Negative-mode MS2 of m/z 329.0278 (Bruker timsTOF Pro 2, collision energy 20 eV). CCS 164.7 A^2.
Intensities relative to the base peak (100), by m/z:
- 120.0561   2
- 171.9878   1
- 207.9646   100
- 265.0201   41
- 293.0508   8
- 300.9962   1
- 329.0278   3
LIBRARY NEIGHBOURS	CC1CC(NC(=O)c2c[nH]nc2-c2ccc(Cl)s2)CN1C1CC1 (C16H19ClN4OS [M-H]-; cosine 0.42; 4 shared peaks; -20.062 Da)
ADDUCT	[M-H]-
FORMULA	C12H12ClFN4O2S
SMILES	C1(NS(=O)(=O)c2ccc(F)cc2Cl)(c2nnc[nH]2)CCC1
